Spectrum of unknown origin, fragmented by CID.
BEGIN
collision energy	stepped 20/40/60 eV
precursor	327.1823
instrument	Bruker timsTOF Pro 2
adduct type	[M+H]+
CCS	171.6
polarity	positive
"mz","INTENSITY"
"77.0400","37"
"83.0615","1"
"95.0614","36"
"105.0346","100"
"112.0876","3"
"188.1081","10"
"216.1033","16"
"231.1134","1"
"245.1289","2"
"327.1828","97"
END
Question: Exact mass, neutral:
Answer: 326.1743
Question: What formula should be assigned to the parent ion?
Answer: C18H23N4O2+
Question: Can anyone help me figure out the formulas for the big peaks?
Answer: 216.1033 C13H14NO2+; 188.1081 C12H14NO+; 105.0346 C7H5O+; 95.0614 C5H7N2+; 77.0400 C6H5+
Question: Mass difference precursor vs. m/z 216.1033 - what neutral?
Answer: C5H9N3
Question: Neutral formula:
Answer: C18H22N4O2
Question: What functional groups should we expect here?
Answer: amide; benzene ring; piperidine; pyrazole
Question: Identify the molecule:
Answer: 1-benzoyl-N-[(1-methyl-1H-pyrazol-5-yl)methyl]piperidine-4-carboxamide
Question: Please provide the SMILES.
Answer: Cn1nccc1CNC(=O)C1CCN(C(=O)c2ccccc2)CC1
